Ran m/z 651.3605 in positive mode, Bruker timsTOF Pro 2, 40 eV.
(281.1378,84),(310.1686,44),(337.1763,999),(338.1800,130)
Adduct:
[2M+Na]+
Determine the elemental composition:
C16H22N6O
Annotated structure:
Cn1ccc(CC(=O)N2CCCC2Cn2cc(C3CC3)nn2)n1
